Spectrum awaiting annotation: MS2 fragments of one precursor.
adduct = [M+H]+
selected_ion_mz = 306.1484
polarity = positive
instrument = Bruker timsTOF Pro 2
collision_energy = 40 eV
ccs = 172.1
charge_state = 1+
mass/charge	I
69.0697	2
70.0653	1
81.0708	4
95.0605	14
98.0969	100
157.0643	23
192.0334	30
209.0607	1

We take [M+H]+, so the intact neutral weighs 306.1484 - 1.0073 = 305.1411 Da.
Taking C15H20ClN5 from the 29 candidates at 10 ppm (+1.3 ppm error, RDBE 8).
Diagnostic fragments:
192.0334 C9H7ClN3+, loss of C6H14N2
157.0643 C9H7N3+, loss of C6H14ClN2
98.0969 C6H12N+, loss of C9H9ClN4
95.0605 C5H7N2+, loss of C10H14ClN3
81.0708 C6H9+, loss of C9H12ClN5
Confirmed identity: N-{[4-chloro-2-(1H-1,2,4-triazol-1-yl)phenyl]methyl}-2-methylpiperidin-4-amine, C15H20ClN5, CC1CC(NCc2ccc(Cl)cc2-n2cncn2)CCN1
